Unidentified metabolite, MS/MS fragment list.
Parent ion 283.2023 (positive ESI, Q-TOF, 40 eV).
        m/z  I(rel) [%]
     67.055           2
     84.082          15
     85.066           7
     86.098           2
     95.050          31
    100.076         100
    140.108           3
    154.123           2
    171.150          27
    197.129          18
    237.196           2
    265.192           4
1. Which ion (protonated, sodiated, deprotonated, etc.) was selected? [M+H]+
2. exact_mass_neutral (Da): 282.1943
3. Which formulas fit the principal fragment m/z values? 265.192 C15H25N2O2+, 197.129 C10H17N2O2+, 171.150 C9H19N2O+, 140.108 C8H14NO+, 100.076 C5H10NO+, 95.050 C6H7O+, 85.066 C5H9O+, 84.082 C5H10N+
4. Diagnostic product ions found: 100.076 = methylene-morpholinium
5. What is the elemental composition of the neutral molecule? C15H26N2O3
6. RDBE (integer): 4
7. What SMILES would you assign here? O=C(N1CCC(CN2CCOCC2)C1)C1(O)CCCC1
